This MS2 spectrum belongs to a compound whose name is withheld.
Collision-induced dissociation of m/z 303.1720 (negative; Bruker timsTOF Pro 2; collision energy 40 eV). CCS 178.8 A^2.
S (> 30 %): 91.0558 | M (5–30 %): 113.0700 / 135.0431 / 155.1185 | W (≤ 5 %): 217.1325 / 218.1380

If [M-H]- is correct, the neutral compound is 303.1720 + 1.0073 = 304.1793 Da.
For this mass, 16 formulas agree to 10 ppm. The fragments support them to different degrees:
C10H24N8OS -0.3 ppm, 97%
C17H24N2O3 +1.9 ppm, 100%
C12H25ClN6O +4.7 ppm, 97%
C10H21FN8O2 +7.0 ppm, 100%
Result: C17H24N2O3 (+1.9 ppm, RDBE 7). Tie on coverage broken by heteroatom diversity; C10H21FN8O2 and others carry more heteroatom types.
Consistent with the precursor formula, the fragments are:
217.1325 C13H17N2O-, loss of C4H6O2
155.1185 C8H15N2O-, loss of C9H8O2
135.0431 C8H7O2-, loss of C9H16N2O
113.0700 C5H9N2O-, loss of C12H14O2
91.0558 C7H7-, loss of C10H16N2O3
Record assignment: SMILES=c1cc(C(=O)O)ccc1CCNC(=O)C1CCCN1CCC; formula=C17H24N2O3
